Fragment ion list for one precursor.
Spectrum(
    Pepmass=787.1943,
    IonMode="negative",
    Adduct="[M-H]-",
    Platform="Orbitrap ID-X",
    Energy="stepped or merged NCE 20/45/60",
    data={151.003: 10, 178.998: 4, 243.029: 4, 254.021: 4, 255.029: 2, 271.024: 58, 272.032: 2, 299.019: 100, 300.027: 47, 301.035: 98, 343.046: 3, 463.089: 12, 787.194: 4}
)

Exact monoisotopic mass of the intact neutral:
788.2011
m/z 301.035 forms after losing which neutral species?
C18H30O15
What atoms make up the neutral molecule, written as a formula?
C33H40O22
Name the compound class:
Flavonoids
Pathway/superclass/class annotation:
Shikimates and Phenylpropanoids; Flavonoids; Flavonols
Functional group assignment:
phenol; alcohol; glycoside; benzene ring
Resolved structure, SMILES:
O=c1c(OC2OC(CO)C(O)C(O)C2O)c(-c2ccc(O)c(O)c2)oc2cc(OC3OC(COC4OC(CO)C(O)C(O)C4O)C(O)C(O)C3O)cc(O)c12
Molecule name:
Quercetin 3-O-beta-D-glucose-7-O-beta-D-gentiobioside
